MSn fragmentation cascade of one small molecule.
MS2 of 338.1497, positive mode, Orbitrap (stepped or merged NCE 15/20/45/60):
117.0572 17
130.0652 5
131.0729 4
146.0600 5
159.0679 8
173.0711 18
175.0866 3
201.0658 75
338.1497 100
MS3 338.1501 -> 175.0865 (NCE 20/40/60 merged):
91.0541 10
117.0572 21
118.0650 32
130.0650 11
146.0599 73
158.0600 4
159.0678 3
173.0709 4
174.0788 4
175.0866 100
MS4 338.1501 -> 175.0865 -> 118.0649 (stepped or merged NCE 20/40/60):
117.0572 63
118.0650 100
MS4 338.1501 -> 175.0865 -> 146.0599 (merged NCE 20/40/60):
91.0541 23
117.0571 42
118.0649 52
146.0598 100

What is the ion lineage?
C19H20N3O3+ -(C9H9NO2)-> C10H11N2O+ -(C2H3NO)-> C8H8N+
C19H20N3O3+ -(C9H9NO2)-> C10H11N2O+ -(CH3N)-> C9H8NO+
1. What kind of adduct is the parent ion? [M+H]+
2. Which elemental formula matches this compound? C19H19N3O3
3. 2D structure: CCOc1ccc(NC(=O)NCc2ccnc(-c3ccco3)c2)cc1
